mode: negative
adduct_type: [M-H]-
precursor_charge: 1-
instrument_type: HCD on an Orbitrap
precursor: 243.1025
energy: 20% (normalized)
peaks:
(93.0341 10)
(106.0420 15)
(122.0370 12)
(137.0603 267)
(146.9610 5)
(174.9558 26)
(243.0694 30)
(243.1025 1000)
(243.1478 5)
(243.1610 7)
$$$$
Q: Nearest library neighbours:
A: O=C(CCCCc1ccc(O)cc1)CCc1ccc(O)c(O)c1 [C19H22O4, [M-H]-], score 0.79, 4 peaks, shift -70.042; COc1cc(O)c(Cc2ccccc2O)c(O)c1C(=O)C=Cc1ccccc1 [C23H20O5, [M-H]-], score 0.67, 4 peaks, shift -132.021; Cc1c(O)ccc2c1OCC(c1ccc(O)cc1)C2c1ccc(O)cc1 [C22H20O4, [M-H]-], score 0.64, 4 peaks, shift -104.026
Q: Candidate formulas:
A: C13H18F2S (+0.2 ppm), C15H16O3 (-0.7 ppm), C10H17ClN4O (+2.8 ppm), C9H17N4O2P (+3.5 ppm), C10H19F3OS (-4.5 ppm); 9 CHNOPSFCl formulas within 5 ppm
Q: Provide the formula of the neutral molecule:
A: C15H16O3
Q: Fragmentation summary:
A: 137.0603 C8H9O2-
Q: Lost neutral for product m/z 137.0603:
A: C7H6O
Q: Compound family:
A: Phenylpropanoids and polyketides > Stilbenes
Q: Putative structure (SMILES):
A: COc1cc(O)cc(CCc2ccccc2O)c1
Q: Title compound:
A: Batatasin IV
